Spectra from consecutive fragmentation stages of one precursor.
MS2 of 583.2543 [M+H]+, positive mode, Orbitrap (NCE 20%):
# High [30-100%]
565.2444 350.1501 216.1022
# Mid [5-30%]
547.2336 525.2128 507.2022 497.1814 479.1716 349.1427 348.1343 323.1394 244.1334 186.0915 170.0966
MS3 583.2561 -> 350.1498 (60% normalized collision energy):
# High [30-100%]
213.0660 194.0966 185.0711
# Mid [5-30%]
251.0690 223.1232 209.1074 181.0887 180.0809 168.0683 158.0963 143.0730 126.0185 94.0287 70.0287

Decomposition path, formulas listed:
C33H35N4O6+ -(C13H15NO3)-> C20H20N3O3+
Formula: C33H34N4O6
Smiles: COC1C2(O)C(=O)N3C=CC(C)(C)c4[nH]c5ccccc5c4C=C3C(=O)N2C23C(CO)C(C)(C)N2c2ccccc2C13O
Name: Okaramine D
